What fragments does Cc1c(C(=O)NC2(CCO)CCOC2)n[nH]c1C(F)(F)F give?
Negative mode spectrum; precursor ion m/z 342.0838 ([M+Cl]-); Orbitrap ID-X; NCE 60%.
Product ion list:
41.998:6[CNO-] 65.014:2 68.995:9[CF3-] 76.000:12 79.030:46[C4H3N2-] 109.020:3[C5H2FN2-] 129.026:35[C5H3F2N2-] 149.033:100[C5H4F3N2-] 192.039:2[C6H5F3N3O-] 306.107:6[C12H15F3N3O3-]
